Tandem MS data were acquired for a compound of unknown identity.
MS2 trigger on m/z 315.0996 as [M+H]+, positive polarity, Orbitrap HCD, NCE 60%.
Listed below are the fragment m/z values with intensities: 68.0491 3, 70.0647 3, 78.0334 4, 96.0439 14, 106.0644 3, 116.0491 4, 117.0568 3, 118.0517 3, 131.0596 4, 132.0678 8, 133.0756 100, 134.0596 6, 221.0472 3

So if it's [M+H]+, the molecule itself is 315.0996 - 1.0073 = 314.0923 Da.
Even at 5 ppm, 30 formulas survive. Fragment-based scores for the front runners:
C14H11FN6O2 -1.4 ppm, 100%
C13H15FN2O6 +2.9 ppm, 100%
C15H15N4O2P -3.0 ppm, 100%
C16H15ClN4O -3.6 ppm, 100%
No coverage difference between C16H15ClN4O and C14H11FN6O2 was observed; formula = C16H15ClN4O (-3.6 ppm, RDBE 11).
My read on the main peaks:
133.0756 C8H9N2+, loss of C8H7ClN2O
132.0678 C8H8N2+, loss of C8H8ClN2O
131.0596 C8H7N2+, loss of C8H9ClN2O
116.0491 C8H6N+, loss of C8H10ClN3O
106.0644 C7H8N+, loss of C9H8ClN3O
78.0334 C5H4N+, loss of C11H12ClN3O
70.0647 C4H8N+, loss of C12H8ClN3O
Parts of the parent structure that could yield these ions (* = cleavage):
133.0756 *C1CN(c2ccccn2)C1
132.0678 *C1CN(c2ccccn2)C1
131.0596 *C1CN(c2ccccn2)C1
78.0334 *c1ccccn1
We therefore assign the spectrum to CN(c1nc2ccc(Cl)cc2o1)C1CN(c2ccccn2)C1, a compound of formula C16H15ClN4O.
